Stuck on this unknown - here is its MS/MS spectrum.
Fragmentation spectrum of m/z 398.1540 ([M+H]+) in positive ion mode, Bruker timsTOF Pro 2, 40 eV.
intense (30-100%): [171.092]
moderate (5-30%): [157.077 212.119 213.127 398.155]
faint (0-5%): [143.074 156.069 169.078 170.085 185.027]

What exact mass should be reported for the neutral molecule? 397.1460
Proposed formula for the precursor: C21H24N3O3S+
Q: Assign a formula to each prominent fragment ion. 212.119 C13H14N3+; 171.092 C11H11N2+; 157.077 C10H9N2+
Any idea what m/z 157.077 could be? C10H9N2+
Proposed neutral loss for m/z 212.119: C8H10O3S
Give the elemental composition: C21H23N3O3S
Rings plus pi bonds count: 12
Detected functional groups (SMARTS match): methoxy; sulfonamide; benzene ring; pyridine; piperazine
Structure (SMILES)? C1CN(S(=O)(=O)c2cc(C)ccc2OC)CCN1c1cncc2ccccc12
